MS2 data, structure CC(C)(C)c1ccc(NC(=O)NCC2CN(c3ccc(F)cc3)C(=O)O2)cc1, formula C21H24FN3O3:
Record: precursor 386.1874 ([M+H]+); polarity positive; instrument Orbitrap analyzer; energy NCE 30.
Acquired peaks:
TALL: 150.1273 [C10H16N+], 211.0876 [C10H12FN2O2+], 56.0492 [C3H6N+], 150.0709 [C9H9FN+]. MEDIUM: 94.0648 [C6H8N+], 124.0553 [C7H7FN+], 138.0711 [C8H9FN+]. SHORT: 81.0331.
